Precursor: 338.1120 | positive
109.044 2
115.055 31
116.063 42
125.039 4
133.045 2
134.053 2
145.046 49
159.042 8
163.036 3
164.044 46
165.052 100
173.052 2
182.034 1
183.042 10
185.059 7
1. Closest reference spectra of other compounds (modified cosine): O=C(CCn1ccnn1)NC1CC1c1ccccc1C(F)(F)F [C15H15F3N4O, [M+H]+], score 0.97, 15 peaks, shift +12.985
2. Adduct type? [M+H]+
3. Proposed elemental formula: C16H14F3N3O2
4. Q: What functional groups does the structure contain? amide; benzene ring; pyrimidine; trifluoromethyl
5. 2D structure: Cc1cc(NC(=O)C2(c3ccc(C(F)(F)F)cc3)CC2)nc(=O)[nH]1
6. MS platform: Bruker timsTOF Pro 2
7. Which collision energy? 60 eV
8. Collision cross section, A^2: 178.4
